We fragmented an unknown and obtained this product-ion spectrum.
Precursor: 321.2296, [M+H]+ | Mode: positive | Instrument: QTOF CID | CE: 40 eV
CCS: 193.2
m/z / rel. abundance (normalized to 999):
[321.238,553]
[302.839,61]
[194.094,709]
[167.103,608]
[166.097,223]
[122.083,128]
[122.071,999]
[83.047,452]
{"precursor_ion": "C17H29N4O2+", "formula": "C17H28N4O2", "groups": "amide", "name": "N-(3-cyclopentylpropyl)-2-[5-(oxan-4-yl)-4H-1,2,4-triazol-3-yl]acetamide", "smiles": "C(CCC1CCCC1)NC(=O)Cc1nc(C2CCOCC2)n[nH]1"}
